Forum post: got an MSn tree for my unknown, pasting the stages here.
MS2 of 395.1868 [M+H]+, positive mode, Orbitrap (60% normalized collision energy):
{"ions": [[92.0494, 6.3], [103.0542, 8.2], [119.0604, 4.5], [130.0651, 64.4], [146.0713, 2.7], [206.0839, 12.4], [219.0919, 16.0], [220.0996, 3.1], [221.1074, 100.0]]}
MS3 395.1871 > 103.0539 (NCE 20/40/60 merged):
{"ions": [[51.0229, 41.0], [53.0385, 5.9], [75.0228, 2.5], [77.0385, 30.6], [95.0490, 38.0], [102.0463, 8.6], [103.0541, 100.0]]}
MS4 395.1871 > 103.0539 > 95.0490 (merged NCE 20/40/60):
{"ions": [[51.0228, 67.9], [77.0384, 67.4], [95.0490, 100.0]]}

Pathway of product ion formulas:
C25H23N4O+ -(C17H16N4O)-> C8H7+
Formula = C25H22N4O
Smiles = O=C(Cn1ccc2ccccc21)NC(Cc1ccccc1)c1nc2ccccc2[nH]1
